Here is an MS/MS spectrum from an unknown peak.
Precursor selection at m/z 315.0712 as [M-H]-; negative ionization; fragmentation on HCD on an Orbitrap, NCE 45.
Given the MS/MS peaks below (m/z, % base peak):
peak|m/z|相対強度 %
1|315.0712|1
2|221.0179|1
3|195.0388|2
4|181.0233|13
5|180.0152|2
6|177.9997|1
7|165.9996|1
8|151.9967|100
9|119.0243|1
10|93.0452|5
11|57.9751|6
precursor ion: C15H12FN4OS-
formula: C15H13FN4OS
rdbe: 11
smiles: CN(CC(=O)Nc1cccnc1)c1nc2c(F)cccc2s1
